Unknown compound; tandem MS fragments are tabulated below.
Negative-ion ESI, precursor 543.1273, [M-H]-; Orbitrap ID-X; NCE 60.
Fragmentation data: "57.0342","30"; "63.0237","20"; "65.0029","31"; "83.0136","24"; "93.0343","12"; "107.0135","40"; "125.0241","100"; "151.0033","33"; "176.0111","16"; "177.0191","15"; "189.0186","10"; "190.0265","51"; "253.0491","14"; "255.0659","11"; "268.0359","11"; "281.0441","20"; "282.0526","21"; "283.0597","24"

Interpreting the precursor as [M-H]- gives M = 543.1273 + 1.0073, i.e. 544.1346 Da.
Candidates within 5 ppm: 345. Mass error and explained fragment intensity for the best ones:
C23H29O13P 0.0 ppm, 100%
C28H23F3O8 +0.1 ppm, 100%
C30H24O10 -4.4 ppm, 100%
Equal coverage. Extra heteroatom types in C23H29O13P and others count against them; C30H24O10 stands (-4.4 ppm, RDBE 19).
How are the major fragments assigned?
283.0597 C16H11O5-, loss of C14H12O5
282.0526 C16H10O5-, loss of C14H13O5
190.0265 C10H6O4-, loss of C20H17O6
151.0033 C7H3O4-, loss of C23H20O6
125.0241 C6H5O3-, loss of C24H18O7
107.0135 C6H3O2-, loss of C24H20O8
57.0342 C3H5O-, loss of C27H18O9
Likely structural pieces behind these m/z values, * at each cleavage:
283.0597 *C(*)c1c(O)cc(O)c2c1OC(c1ccc(O)cc1)C(O)C2
151.0033 *Oc1cc(O)cc(O)c1C(*)=O
125.0241 *Oc1cc(O)cc(O)c1*
107.0135 *c1cc(O)cc(O)c1*
Solution: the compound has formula C30H24O10 and SMILES O=C1c2c(O)cc(O)cc2OC(c2ccc(O)cc2)C1c1c(O)cc(O)c2c1OC(c1ccc(O)cc1)C(O)C2.
